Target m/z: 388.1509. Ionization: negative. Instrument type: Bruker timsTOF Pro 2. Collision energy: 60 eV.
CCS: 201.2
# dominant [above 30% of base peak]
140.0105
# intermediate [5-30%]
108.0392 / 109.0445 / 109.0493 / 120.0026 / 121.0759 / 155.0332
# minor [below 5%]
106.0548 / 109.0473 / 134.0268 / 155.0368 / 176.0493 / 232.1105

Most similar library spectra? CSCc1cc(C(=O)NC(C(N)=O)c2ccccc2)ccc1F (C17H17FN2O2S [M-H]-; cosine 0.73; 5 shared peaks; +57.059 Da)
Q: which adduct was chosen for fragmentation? [M-H]-
Which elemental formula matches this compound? C20H24FN3O2S
What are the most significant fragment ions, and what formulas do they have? 155.0332 C8H8FS-, 140.0105 C7H5FS-, 121.0759 C7H9N2-, 108.0392 C7H5F-
Which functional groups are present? amide; thioether; benzene ring; pyrazole; aryl fluoride
Elucidated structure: O1CCC(NC(=O)c2ccc(F)c(CSC)c2)C1c1cnn(CC2CC2)c1
